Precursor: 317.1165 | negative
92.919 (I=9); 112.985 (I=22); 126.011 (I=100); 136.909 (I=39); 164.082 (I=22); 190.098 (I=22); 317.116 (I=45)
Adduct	[M-H]-
Formula	C16H19ClN4O
Groups	aniline nitrogen, benzene ring, piperazine, pyrimidine, aryl chloride
Smiles	CCc1cc(=O)nc(N2CCN(c3ccccc3Cl)CC2)[nH]1
Instrument	Orbitrap ID-X
Collision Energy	NCE 30%
